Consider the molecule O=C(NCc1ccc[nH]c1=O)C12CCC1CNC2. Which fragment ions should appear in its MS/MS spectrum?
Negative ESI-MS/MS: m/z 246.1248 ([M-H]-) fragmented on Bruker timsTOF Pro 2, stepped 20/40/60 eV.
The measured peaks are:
MZ, norm. int., assignment
96.0443, 7, C5H6NO-
137.0732, 7, C7H9N2O-
139.0873, 100, C7H11N2O-
143.0607, 7, C9H7N2-
160.0886, 3, C9H10N3-
246.1253, 69, C13H16N3O2-
